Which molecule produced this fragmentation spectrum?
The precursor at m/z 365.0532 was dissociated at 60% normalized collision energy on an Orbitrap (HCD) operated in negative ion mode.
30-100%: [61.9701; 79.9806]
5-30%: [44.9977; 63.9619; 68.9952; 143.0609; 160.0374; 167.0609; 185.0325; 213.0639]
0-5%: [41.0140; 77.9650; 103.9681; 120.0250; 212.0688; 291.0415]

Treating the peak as [M+HCOO]- leaves a neutral of 365.0532 - 44.9982 = 320.0550 Da.
My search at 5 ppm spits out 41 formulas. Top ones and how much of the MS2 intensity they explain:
C6H12ClF3N8S +1.2 ppm, 93%
C11H11F3N4O2S -1.5 ppm, 100%
C8H18ClFN4O2S2 +1.9 ppm, 93%
C7H18FN4O3PS2 +2.5 ppm, 93%
C12H15F2N2O2PS -3.1 ppm, 93%
Final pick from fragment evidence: C11H11F3N4O2S, at -1.5 ppm, RDBE 7.
Peak-by-peak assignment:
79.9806 H2NO2S-, loss of C12H10F3N3O2
68.9952 CF3-, loss of C11H12N4O4S
63.9619 O2S-, loss of C12H12F3N4O2
61.9701 NOS-, loss of C12H12F3N3O3
Structure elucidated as NS(=O)(=O)CCc1cn(-c2ccccc2C(F)(F)F)nn1; its formula is C11H11F3N4O2S.
